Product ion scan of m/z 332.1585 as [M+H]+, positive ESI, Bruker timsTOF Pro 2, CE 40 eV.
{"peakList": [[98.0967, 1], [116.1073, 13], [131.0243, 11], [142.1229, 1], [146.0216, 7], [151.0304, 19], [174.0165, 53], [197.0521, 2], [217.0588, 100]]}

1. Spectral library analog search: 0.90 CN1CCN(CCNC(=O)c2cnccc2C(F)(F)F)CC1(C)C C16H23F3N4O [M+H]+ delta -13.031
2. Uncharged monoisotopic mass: 331.1508
3. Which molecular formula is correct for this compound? C15H20F3N3O2
4. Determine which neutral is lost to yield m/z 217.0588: C6H13NO
5. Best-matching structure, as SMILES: CC1(C)CN(CCNC(=O)c2cnccc2C(F)(F)F)CCO1
